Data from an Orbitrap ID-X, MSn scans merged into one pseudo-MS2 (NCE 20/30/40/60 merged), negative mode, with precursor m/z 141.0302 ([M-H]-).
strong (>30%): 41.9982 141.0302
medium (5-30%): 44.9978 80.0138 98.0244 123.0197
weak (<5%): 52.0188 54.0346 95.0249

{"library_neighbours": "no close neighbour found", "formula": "C5H6N2O3", "precursor_ion": "C5H5N2O3-", "fragments": "123.0197 C5H3N2O2-, 95.0249 C4H3N2O-, 41.9982 CNO-", "diagnostic_ions": "41.9982 = cyanate", "class": "Pyrimidines and pyrimidine derivatives", "smiles": "O=c1[nH]cc(CO)c(=O)[nH]1", "name": "5-Hydroxymethyluracil"}
